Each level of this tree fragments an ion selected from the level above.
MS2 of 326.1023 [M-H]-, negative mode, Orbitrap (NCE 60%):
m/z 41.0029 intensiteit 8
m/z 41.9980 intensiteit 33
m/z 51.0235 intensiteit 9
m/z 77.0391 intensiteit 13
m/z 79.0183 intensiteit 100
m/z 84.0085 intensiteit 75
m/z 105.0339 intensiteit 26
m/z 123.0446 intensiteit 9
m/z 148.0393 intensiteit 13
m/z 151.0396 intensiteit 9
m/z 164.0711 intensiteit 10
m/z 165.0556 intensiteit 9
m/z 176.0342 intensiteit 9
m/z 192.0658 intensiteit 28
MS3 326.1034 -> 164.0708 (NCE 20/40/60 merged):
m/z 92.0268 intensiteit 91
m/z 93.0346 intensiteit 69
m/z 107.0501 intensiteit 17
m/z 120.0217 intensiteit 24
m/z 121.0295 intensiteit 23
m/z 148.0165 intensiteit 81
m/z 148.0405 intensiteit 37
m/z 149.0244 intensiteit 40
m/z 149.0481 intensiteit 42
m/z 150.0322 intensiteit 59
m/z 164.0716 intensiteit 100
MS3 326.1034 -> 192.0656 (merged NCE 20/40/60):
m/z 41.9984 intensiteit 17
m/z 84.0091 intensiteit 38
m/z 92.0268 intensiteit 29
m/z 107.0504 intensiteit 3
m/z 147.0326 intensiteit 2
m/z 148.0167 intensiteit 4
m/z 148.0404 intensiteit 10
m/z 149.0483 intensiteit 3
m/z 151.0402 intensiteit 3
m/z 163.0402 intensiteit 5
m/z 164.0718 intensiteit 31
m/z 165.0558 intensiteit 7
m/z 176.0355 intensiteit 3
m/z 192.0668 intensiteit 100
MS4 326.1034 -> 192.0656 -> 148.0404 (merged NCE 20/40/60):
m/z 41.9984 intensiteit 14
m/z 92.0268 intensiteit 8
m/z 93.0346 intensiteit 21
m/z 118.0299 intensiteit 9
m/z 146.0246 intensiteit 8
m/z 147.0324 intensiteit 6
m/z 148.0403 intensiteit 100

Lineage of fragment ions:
C18H16NO5- -(C9H6O3)-> C9H10NO2-
C18H16NO5- -(C8H6O2)-> C10H10NO3- -(C2H4O)-> C8H6NO2-
1. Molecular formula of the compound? C18H17NO5
2. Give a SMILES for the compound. COc1cccc(C(=O)NCC(O)c2ccc(-c3ccco3)o2)c1
